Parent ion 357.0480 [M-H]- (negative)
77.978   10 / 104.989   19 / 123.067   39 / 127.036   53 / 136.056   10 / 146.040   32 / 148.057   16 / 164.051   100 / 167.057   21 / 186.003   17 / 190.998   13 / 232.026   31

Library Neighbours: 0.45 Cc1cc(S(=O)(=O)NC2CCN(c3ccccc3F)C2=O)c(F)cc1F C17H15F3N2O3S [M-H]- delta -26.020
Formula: C13H12F2N4O4S
Smiles: O=C(O)C1Cn2cnnc2CN1S(=O)(=O)Cc1ccc(F)cc1F
Instrument: Bruker timsTOF Pro 2
Collision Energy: 40 eV
Ccs: 171.5
